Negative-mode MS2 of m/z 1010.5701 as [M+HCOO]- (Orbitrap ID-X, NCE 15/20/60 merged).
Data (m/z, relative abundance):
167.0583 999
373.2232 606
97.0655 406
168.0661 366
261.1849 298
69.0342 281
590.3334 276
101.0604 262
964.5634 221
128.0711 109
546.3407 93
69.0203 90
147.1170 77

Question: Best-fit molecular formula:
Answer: C52H79N5O12
Question: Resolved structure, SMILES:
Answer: COC1CC2CCC(C)C(O)(O2)C(=O)C(=O)N2CCCCC2C(=O)OC(C(C)CC2CCC(n3ncnn3)C(OC)C2)CC(=O)C(C)C=C(C)C(O)C(OC)C(=O)C(C)CC(C)C=CC=CC=C1C
Question: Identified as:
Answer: 42-(2-Tetrazolyl)rapamycin
